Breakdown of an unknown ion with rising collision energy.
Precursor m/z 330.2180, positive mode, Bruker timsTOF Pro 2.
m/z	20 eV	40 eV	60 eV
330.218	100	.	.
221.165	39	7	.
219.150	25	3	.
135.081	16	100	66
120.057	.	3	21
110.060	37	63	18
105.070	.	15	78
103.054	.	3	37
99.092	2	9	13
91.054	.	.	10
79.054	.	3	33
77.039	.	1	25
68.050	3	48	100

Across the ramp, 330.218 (C19H28N3O2+) is the base peak at the low end and 68.050 (C4H6N+) at the high end.
ADDUCT	[M+H]+
FRAGMENTS	221.165 C13H21N2O+; 219.150 C13H19N2O+; 135.081 C9H11O+; 110.060 C6H8NO+; 105.070 C8H9+; 103.054 C8H7+; 99.092 C5H11N2+; 79.054 C6H7+
FORMULA	C19H27N3O2
SMILES	COc1ccc(CCN2CCN(Cc3c(C)noc3C)CC2)cc1
